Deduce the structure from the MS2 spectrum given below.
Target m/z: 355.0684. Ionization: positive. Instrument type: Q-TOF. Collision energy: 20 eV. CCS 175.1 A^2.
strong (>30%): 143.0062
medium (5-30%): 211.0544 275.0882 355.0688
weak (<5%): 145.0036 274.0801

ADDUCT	[M+H]+
NEUTRAL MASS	354.0605
PRECURSOR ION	C16H17ClFN2O2S+
FRAGMENTS	211.0544 C9H11N2O2S+; 143.0062 C7H5ClF+
FORMULA	C16H16ClFN2O2S
RDBE	9
GROUPS	aniline nitrogen, sulfonamide, benzene ring, aryl fluoride, aryl chloride
SMILES	NS(=O)(=O)c1ccc2c(c1)N(Cc1ccc(F)cc1Cl)CCC2
